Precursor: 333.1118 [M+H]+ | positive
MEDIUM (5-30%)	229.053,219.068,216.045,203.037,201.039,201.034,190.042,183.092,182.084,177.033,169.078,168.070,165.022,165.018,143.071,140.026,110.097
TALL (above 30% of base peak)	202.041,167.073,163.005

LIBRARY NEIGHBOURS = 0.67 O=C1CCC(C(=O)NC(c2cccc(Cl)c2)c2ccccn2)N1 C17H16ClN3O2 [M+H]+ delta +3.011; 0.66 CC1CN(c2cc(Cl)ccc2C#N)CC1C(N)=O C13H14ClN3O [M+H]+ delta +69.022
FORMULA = C16H17ClN4O2
FRAGMENTS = 202.041 C12H9ClN+; 183.092 C12H11N2+; 167.073 C12H9N+; 163.005 C8H4ClN2+; 140.026 C7H7ClN+
SMILES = CC1(C2CCN(c3c(Cl)cccc3C#N)CC2)NC(=O)NC1=O
NAME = 3-chloro-2-[4-(4-methyl-2,5-dioxoimidazolidin-4-yl)piperidin-1-yl]benzonitrile
INSTRUMENT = Bruker timsTOF Pro 2
COLLISION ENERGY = 60 eV
CCS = 166.7
